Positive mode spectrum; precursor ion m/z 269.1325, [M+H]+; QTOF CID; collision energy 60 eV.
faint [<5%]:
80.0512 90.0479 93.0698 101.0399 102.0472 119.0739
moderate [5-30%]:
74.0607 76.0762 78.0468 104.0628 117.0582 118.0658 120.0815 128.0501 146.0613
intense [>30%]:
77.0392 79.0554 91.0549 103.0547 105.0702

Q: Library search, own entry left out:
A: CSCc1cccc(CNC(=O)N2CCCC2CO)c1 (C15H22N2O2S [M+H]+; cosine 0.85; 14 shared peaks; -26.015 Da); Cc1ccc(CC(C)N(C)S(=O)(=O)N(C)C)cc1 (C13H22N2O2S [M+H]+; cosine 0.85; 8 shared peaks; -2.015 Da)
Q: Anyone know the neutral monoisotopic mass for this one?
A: 268.1245
Q: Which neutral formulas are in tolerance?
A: C10H21FN2O3S (-1.7 ppm), C13H20N2O2S (+2.5 ppm), C11H25O3PS (-3.7 ppm), C12H25ClO2S (-4.3 ppm), C10H18F2N2O4 (+6.6 ppm); 18 CHNOPSFCl formulas within 10 ppm
Q: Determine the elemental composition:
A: C13H20N2O2S
Q: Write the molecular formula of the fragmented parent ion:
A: C13H21N2O2S+
Q: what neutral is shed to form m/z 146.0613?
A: C4H13NOS
Q: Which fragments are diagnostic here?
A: 91.0549 = benzyl/tropylium, 77.0392 = phenyl
Q: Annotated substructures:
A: alcohol, urea, thioether, benzene ring
Q: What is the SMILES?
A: CSCc1cccc(CNC(=O)N(C)CCO)c1
